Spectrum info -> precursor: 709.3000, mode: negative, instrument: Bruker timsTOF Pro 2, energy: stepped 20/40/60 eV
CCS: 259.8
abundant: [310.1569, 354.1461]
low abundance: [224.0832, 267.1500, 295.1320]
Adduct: [2M-H]-
Formula: C19H21N3O4
Smiles: CN(C(=O)c1ccncc1)c1ccc(CNC(=O)C(C)(C)C(=O)O)cc1
